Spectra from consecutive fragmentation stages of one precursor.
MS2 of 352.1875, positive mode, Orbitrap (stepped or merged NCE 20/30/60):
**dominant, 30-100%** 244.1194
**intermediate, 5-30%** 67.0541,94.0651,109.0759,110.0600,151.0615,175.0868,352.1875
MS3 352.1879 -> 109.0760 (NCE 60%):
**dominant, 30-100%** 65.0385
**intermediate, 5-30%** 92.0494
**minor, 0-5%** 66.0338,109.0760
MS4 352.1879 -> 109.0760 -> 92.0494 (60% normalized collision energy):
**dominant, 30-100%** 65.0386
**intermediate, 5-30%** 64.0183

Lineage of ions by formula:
C18H22N7O+ -(C12H13N5O)-> C6H9N2+ -(H3N)-> C6H6N+
Adduct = [M+H]+
Formula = C18H21N7O
Smiles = Cc1ccc(NC(=O)C2CCCN(c3ncnc4c3cnn4C)C2)nc1
